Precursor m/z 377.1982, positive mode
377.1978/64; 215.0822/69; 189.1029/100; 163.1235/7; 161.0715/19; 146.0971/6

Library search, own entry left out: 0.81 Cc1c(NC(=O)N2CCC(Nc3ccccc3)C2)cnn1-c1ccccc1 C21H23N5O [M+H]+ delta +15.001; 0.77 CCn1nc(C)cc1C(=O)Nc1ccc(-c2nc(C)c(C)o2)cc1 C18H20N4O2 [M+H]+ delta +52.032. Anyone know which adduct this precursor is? [M+H]+. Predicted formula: C22H24N4O2. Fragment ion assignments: 215.0822 C12H11N2O2+, 189.1029 C11H13N2O+, 161.0715 C9H9N2O+. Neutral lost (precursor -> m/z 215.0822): C10H14N2. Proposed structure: Cc1nc(-c2ccc(NC(=O)N3CCC(Nc4ccccc4)C3)cc2)oc1C. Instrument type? Bruker timsTOF Pro 2. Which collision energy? 20 eV. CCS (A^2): 205.9.
